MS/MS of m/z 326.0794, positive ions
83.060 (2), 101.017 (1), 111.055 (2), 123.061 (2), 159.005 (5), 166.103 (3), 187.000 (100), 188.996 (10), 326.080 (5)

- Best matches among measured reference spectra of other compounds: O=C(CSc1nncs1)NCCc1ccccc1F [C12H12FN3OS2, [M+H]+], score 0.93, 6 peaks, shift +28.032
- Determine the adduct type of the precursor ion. [M+H]+
- From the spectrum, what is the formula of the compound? C14H16FN3OS2
- Assigned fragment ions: 187.000 C6H7N2OS2+; 166.103 C10H13FN+; 159.005 C5H7N2S2+
- What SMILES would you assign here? Cc1nnc(SC(C)C(=O)NCCc2ccc(F)cc2)s1
- Instrument: Bruker timsTOF Pro 2
- CE: 20 eV
- CCS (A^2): 165.3
